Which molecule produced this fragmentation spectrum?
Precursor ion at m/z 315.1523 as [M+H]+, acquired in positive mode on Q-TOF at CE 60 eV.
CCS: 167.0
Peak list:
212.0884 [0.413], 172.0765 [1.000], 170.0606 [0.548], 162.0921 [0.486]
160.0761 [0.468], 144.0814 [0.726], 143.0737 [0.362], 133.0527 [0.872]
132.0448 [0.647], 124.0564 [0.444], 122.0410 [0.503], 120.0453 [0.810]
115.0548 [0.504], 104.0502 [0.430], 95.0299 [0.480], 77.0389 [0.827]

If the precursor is [M+H]+, then M = 315.1523 - 1.0073 = 314.1450 Da.
We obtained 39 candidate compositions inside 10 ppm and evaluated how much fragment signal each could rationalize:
C15H20F2N2O3 +2.6 ppm, 100%
C11H19FN8S +4.1 ppm, 100%
C18H19FN2O2 +6.3 ppm, 100%
Fragment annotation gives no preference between C15H20F2N2O3 and C11H19FN8S; C15H20F2N2O3 is the formula (+2.6 ppm, RDBE 6).
Diagnostic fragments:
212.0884 C11H12F2NO+, loss of C4H9NO2
160.0761 C10H10NO+, loss of C5H11F2NO2
133.0527 C8H7NO+, loss of C7H14F2NO2
132.0448 C8H6NO+, loss of C7H15F2NO2
115.0548 C9H7+, loss of C6H14F2N2O3
77.0389 C6H5+, loss of C9H16F2N2O3; phenyl
Our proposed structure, COCCC(=O)NC1CCN(c2ccccc2OC(F)F)C1, matches the formula C15H20F2N2O3.
